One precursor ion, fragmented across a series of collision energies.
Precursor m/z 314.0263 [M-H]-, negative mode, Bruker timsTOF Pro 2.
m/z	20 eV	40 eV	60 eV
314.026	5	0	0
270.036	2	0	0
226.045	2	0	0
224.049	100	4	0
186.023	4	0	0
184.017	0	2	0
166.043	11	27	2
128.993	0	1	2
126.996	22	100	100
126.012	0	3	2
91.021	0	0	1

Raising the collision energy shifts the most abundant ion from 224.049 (C11H11ClNO2-) to 126.996 (C6H4ClO-).
- Annotate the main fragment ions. 224.049 C11H11ClNO2-; 166.043 C9H9ClN-; 126.996 C6H4ClO-
- Neutral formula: C13H14ClNO4S
- What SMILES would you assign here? O=C(COc1ccc(Cl)cc1)NC1(C(=O)O)CCSC1
